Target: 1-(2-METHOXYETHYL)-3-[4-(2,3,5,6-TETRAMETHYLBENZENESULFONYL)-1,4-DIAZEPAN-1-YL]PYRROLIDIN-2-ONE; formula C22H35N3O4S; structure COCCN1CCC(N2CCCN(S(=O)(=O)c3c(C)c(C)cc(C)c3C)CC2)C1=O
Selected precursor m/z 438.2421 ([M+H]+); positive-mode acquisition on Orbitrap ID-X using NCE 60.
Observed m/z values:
Abundant (above 30% of base peak): [58.0648 [C3H8N+], 70.0647 [C4H8N+], 84.0804 [C5H10N+], 88.0753 [C4H10NO+], 98.0596 [C5H8NO+], 99.0912 [C5H11N2+], 133.1008 [C10H13+], 139.0862 [C7H11N2O+], 153.1018 [C8H13N2O+], 185.1281 [C9H17N2O2+], 199.1438 [C10H19N2O2+], 323.1786 [C17H27N2O2S+]]
